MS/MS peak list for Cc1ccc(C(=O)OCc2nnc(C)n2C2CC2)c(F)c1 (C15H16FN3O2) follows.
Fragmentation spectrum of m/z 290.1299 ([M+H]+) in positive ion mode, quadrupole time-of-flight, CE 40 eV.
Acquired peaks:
low abundance [below 5%]: [83.0299]
less abundant [5-30%]: [68.0499 78.0341 82.0654 109.0451]
abundant [above 30% of base peak]: [136.0874 137.0400]
